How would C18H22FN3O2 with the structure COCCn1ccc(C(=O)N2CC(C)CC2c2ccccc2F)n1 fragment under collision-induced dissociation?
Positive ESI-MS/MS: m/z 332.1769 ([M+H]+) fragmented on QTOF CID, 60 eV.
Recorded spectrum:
83.030|8.3
93.046|4.8
95.025|100.0
101.039|3.9
103.055|9.4
109.045|87.5
115.055|38.2
121.043|13.2
123.061|26.2
128.063|10.4
133.045|29.0
135.061|43.6
146.053|11.8
147.061|14.9
148.069|15.8
153.067|52.9
